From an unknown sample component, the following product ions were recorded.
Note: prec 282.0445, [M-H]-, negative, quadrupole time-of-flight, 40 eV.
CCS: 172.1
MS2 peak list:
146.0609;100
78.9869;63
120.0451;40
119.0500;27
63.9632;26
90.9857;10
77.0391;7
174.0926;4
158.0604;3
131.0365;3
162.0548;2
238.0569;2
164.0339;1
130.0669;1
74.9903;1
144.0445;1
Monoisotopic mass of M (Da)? 283.0514
Seeing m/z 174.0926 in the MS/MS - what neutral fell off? CO4S
From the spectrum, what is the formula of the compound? C12H13NO5S
What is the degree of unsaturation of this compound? 7
Which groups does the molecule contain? carboxylic acid, amide, benzene ring
Annotation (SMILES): O=C(O)c1cccc(C(=O)NC2CCS(=O)(=O)C2)c1
Give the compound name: 3-[(1,1-dioxo-1lambda6-thiolan-3-yl)carbamoyl]benzoic acid
